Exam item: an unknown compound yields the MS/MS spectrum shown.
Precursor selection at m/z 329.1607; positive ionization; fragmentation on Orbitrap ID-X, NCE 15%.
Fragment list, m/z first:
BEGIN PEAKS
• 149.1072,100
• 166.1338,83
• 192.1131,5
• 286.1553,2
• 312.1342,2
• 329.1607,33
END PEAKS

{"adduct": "[M+H]+", "neutral_mass": "328.1535", "precursor_ion": "C17H21N4O3+", "fragments": "192.1131 C10H14N3O+, 166.1338 C9H16N3+, 149.1072 C9H13N2+", "formula": "C17H20N4O3", "smiles": "Cn1nc(CNC(=O)Nc2ccc3c(c2)OCO3)c2c1CCCC2"}
